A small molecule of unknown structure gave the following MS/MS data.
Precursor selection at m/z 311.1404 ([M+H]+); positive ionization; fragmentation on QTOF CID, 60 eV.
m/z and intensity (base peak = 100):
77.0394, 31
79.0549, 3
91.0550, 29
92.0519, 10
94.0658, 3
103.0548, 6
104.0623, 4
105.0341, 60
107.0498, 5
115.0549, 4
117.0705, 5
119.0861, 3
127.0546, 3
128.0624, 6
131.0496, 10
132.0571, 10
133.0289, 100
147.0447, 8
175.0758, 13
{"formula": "C18H18N2O3", "smiles": "c1ccc(C(N)=O)cc1NC(=O)c1cccc2c1OC(C)C2C", "name": "N-(3-carbamoylphenyl)-2,3-dimethyl-2,3-dihydro-1-benzofuran-7-carboxamide"}
